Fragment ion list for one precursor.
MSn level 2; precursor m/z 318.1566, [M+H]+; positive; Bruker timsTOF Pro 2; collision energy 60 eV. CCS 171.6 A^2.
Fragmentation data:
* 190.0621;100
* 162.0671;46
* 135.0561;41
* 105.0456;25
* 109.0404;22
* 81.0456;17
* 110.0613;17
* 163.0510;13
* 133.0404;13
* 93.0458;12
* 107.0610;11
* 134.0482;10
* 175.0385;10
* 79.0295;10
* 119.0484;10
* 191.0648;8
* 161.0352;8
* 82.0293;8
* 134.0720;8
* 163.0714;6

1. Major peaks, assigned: 190.0621 C9H8N3O2+; 162.0671 C8H8N3O+; 135.0561 C7H7N2O+; 133.0404 C7H5N2O+; 110.0613 C6H8NO+; 109.0404 C5H5N2O+; 105.0456 C6H5N2+; 81.0456 C4H5N2+
2. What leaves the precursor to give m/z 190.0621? C6H12N2O
3. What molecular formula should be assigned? C15H19N5O3
4. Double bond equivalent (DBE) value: 9
5. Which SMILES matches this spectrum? COc1ccc2nc(C)c(C(=O)N3CC(=O)N(C)C(C)C3)n2n1
